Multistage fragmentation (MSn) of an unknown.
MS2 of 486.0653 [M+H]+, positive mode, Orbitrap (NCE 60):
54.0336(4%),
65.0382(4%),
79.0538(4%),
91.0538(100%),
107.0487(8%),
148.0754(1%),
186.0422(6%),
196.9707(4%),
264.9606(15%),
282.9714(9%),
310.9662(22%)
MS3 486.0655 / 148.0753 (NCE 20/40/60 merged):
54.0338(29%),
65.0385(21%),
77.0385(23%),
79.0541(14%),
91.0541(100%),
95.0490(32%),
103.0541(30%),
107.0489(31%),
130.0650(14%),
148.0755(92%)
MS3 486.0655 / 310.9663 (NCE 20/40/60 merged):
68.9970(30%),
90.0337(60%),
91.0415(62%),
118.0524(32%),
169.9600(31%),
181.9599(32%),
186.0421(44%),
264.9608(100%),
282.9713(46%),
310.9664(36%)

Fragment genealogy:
C22H21BrN3O5+, minus C13H11BrN2O4 gives C9H10NO+
C22H21BrN3O5+, minus C11H13NO gives C11H8BrN2O4+
formula	C22H20BrN3O5
smiles	CCOC(=O)c1nn(-c2cccc(Br)c2)c(=O)cc1OCC(=O)NCc1ccccc1
